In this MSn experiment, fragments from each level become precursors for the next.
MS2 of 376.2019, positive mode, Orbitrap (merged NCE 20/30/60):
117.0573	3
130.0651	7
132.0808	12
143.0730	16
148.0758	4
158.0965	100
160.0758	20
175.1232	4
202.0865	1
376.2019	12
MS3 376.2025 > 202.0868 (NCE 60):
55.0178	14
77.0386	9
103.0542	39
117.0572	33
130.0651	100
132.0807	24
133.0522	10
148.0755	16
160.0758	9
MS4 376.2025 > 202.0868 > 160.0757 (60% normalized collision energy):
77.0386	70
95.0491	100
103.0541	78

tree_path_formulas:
C23H26N3O2+ -(C11H14N2)-> C12H12NO2+ -(C2H2O)-> C10H10NO+
{"adduct": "[M+H]+", "formula": "C23H25N3O2", "smiles": "COc1cccc2ccn(CCC(=O)NCCc3cn(C)c4ccccc34)c12"}
